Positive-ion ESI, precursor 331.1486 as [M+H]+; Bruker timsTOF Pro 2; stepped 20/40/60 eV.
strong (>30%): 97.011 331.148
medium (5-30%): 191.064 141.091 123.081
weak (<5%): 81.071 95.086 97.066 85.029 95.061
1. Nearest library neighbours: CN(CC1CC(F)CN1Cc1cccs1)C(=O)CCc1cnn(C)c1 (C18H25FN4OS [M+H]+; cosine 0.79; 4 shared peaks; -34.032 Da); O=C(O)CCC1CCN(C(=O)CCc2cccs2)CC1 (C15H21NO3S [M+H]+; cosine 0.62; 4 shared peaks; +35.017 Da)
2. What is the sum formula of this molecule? C18H22N2O2S
3. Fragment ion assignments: 191.064 C10H11N2S+, 141.091 C8H13O2+, 123.081 C8H11O+, 97.011 C5H5S+, 81.071 C6H9+
4. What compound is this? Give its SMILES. O=C(CCC1CCCCO1)N(Cc1ccsc1)c1cccnc1
